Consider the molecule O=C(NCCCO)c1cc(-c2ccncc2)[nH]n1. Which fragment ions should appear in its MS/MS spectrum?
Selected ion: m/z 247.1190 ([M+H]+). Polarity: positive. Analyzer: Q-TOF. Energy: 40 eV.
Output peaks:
S, above 30% of base peak: 116.050
M, 5-30%: 89.039 144.045 172.051 [C9H6N3O+]
